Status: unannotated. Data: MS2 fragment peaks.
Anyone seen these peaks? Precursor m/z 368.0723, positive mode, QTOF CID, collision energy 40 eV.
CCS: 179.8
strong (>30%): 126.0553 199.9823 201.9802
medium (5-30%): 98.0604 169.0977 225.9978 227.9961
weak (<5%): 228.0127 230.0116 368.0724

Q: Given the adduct [M+H]+, what is the neutral mass? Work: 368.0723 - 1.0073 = 367.0650 Da.
The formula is C14H18BrN5O2 (+1.7 ppm, RDBE 8).
Can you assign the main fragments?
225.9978 C8H9BrN3+, loss of C6H10N2O2
199.9823 C6H7BrN3+, loss of C8H12N2O2
169.0977 C8H13N2O2+, loss of C6H6BrN3
126.0553 C6H8NO2+, loss of C8H11BrN4
98.0604 C5H8NO+, loss of C9H11BrN4O
The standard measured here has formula C14H18BrN5O2 and structure O=C1CCC(=O)N1CCN1CCN(c2ncc(Br)cn2)CC1.
